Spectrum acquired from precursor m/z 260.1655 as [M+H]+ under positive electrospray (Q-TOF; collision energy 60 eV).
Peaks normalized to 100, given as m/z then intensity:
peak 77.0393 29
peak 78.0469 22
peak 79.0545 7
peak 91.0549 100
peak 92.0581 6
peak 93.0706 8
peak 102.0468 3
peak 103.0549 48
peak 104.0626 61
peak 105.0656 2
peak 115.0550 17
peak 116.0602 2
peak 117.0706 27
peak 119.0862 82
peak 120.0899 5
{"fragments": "119.0862 C9H11+, 104.0626 C8H8+, 103.0549 C8H7+, 91.0549 C7H7+, 77.0393 C6H5+", "formula": "C16H21NO2", "rdbe": "7", "groups": "carboxylic acid, tertiary amine, benzene ring, pyrrolidine", "smiles": "CCc1cccc(CN2C3CCC2C(C(=O)O)C3)c1"}
